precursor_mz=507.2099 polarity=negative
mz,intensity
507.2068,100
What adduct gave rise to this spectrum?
[M-H]-
Neutral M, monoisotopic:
508.2165
What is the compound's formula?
C24H31ClF2N6O2
Instrument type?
Orbitrap ID-X
Which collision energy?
NCE 20%
